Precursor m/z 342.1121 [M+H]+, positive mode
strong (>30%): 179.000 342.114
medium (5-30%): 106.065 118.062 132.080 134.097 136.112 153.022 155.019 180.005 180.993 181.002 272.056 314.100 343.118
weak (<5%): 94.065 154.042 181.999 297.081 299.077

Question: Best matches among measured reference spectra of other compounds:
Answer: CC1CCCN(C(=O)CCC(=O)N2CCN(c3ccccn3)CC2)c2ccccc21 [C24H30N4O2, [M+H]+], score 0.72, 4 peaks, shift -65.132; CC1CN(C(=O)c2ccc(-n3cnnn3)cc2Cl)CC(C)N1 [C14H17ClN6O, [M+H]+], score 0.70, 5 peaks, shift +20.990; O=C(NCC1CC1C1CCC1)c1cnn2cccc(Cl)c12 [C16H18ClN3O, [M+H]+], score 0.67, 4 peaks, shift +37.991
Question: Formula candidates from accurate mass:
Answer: C14H25ClFNOS2 (-0.6 ppm), C17H16ClN5O (+1.4 ppm), C19H16FNO4 (-4.4 ppm), C10H19N3O10 (-6.5 ppm); 78 CHNOPSFCl formulas within 10 ppm
Question: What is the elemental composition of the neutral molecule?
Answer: C17H16ClN5O
Question: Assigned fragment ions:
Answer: 134.097 C9H12N+, 132.080 C9H10N+, 106.065 C7H8N+
Question: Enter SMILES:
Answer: CCCc1ccccc1NC(=O)c1ccc(-n2cnnn2)cc1Cl
Question: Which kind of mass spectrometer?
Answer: Bruker timsTOF Pro 2
Question: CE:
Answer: 20 eV
Question: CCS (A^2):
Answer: 193.3
